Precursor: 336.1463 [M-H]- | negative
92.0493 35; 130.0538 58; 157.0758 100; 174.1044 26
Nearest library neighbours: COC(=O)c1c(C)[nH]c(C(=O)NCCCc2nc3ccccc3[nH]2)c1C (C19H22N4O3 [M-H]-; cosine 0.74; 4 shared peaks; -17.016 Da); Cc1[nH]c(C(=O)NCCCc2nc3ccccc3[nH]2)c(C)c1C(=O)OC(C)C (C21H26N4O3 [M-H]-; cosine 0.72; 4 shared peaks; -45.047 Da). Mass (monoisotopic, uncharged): 337.1539. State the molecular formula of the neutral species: C18H19N5O2. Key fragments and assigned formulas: 174.1044 C10H12N3-; 157.0758 C10H9N2-; 130.0538 C8H6N2-; 92.0493 C6H6N-. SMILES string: NC(=O)Nc1ccc(C(=O)NCCCc2nc3ccccc3[nH]2)cc1. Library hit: N-[3-(1H-1,3-benzodiazol-2-yl)propyl]-4-(carbamoylamino)benzamide. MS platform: Bruker timsTOF Pro 2. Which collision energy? 60 eV. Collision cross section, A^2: 204.5.
